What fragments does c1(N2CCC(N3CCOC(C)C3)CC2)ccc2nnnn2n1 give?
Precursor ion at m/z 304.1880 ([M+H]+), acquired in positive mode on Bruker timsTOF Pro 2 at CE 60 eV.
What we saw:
94.066:100 126.092:80 93.046:77 82.066:66 80.051:64 77.040:46 93.058:45 94.041:44
CCS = 165.9
